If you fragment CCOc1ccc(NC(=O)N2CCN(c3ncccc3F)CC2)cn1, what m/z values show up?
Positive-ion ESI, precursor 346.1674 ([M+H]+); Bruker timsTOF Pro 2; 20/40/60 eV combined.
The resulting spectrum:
# Large [over 30%]
119.0247, 137.0353 [C6H5N2O2+], 139.0674 [C7H8FN2+], 165.0675 [C8H9N2O2+], 182.1094 [C9H13FN3+]
# Medium [5 to 30%]
91.0298, 166.0752, 208.0888 [C10H11FN3O+]
# Small [up to 5%]
76.0194, 96.0252 [C5H3FN+], 112.0565, 113.0519 [C5H6FN2+], 346.1680 [C17H21FN5O2+]
Collision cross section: 188.9
